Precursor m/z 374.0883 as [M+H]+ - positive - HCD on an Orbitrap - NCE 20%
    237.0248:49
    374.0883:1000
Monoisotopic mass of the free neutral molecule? 373.0816. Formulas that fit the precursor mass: C19H17ClFN3S (-1.5 ppm), C13H19Cl2F6N (+3.1 ppm), C20H12FN5S (+3.4 ppm), C19H14ClF2N3O (+4.5 ppm); 66 CHNOPSFCl formulas within 5 ppm. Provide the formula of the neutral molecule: C19H17ClFN3S. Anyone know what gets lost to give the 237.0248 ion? C8H8FN. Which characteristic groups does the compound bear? aniline nitrogen, benzene ring, piperazine, thiazole, aryl fluoride, aryl chloride. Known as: 1-[4-(4-chlorophenyl)-1,3-thiazol-2-yl]-4-(4-fluorophenyl)piperazine. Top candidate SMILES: c1cc(Cl)ccc1-c1csc(N2CCN(c3ccc(F)cc3)CC2)n1.
